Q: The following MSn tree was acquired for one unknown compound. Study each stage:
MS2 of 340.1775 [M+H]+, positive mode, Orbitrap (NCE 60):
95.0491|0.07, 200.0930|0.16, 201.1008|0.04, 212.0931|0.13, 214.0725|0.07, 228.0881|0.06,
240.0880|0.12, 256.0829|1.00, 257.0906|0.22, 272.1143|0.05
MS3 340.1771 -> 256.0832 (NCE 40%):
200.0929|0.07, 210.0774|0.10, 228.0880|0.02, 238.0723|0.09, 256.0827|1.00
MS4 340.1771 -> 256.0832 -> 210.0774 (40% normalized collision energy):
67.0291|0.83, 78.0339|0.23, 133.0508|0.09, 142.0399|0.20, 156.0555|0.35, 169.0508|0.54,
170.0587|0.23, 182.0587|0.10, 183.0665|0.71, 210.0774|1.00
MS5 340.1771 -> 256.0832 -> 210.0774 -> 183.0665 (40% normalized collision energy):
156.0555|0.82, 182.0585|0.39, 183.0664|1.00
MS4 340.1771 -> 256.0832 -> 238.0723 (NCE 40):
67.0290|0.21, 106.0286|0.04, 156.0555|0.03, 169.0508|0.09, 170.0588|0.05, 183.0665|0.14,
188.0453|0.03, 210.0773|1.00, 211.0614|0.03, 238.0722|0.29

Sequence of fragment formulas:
C18H22N5O2+ -(C6H12)-> C12H10N5O2+ -(CH2O2)-> C11H8N5+ -(CHN)-> C10H7N4+
C18H22N5O2+ -(C6H12)-> C12H10N5O2+ -(H2O)-> C12H8N5O+
State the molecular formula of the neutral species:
C18H21N5O2
SMILES:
COc1ccc(Nc2ncnc3c2ncn3C)cc1OC1CCCC1
Identity:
N-[3-(cyclopentyloxy)-4-methoxyphenyl]-9-methyl-9H-purin-6-amine
